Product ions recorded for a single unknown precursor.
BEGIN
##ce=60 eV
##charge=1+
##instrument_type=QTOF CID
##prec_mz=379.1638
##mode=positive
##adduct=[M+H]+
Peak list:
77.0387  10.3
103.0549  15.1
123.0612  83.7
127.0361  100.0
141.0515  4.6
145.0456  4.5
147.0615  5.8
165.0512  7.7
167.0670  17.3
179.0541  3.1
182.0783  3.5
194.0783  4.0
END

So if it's [M+H]+, the molecule itself is 379.1638 - 1.0073 = 378.1565 Da.
formula_candidates=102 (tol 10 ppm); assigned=C20H21F3N2O2; error=+2.7 ppm; rdbe=10
Assign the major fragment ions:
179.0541 C10H7F2N+, loss of C10H15FNO2
167.0670 C10H9F2+, loss of C10H13FN2O2
165.0512 C10H7F2+, loss of C10H15FN2O2
141.0515 C8H7F2+, loss of C12H15FN2O2
77.0387 C6H5+, loss of C14H17F3N2O2; phenyl
Annotated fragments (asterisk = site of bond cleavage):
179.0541 *C1CC(c2cc(F)ccc2F)N(*)C1
141.0515 *CC(*)c1cc(F)ccc1F
Identity: 2-[2-(2,5-difluorophenyl)-4-hydroxypyrrolidin-1-yl]-N-[(3-fluoro-4-methylphenyl)methyl]acetamide, C20H21F3N2O2, structure Cc1ccc(CNC(=O)CN2CC(O)CC2c2cc(F)ccc2F)cc1F.
